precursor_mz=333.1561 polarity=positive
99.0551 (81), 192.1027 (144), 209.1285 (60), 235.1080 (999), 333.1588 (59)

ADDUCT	[M+H]+
CANDIDATE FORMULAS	C16H26ClFN2S (-0.3 ppm), C16H20N4O4 (+1.1 ppm), C16H28O3S2 (+2.5 ppm), C15H24O8 (+5.1 ppm), C15H23F2N2O2P (+6.9 ppm); 50 CHNOPSFCl formulas within 10 ppm
FORMULA	C16H20N4O4
FRAGMENTS	235.1080 C12H15N2O3+, 209.1285 C11H17N2O2+, 192.1027 C11H14NO2+, 99.0551 C4H7N2O+
SMILES	COc1cc(C2OCCCC2NC(=O)Nc2cc(C)on2)ccn1
INSTRUMENT	Bruker timsTOF Pro 2
COLLISION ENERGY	20 eV
CCS	177.3
